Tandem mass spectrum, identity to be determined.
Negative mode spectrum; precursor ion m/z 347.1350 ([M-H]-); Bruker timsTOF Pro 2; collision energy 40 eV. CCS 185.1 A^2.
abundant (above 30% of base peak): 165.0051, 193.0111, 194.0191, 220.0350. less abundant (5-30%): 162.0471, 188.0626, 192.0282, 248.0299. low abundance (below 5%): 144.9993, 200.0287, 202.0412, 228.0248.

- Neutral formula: C17H21FN4OS
- Give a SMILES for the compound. CC1CCN(C(=O)C(C)Sc2nc(-c3ccccc3F)n[nH]2)CC1
- Common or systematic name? 2-{[3-(2-fluorophenyl)-1H-1,2,4-triazol-5-yl]sulfanyl}-1-(4-methylpiperidin-1-yl)propan-1-one
